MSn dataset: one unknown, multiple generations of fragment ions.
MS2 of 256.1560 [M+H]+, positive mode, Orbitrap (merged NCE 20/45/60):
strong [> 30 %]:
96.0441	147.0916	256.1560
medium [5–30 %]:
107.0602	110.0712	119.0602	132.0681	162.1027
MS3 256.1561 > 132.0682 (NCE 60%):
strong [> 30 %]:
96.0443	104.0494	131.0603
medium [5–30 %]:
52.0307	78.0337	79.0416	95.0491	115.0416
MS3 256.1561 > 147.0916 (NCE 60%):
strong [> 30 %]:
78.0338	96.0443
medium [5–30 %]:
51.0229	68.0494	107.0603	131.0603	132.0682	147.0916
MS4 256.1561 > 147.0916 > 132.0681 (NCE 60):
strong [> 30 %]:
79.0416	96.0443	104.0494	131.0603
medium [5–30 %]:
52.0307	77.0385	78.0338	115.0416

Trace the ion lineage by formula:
C14H18N5+ -(C6H10N3)-> C8H8N2+
C14H18N5+ -(C5H7N3)-> C9H11N2+ -(CH3)-> C8H8N2+
Question: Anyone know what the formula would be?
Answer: C14H17N5
Question: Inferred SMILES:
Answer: Cc1cc(NC2CCN(c3ccccn3)C2)ncn1
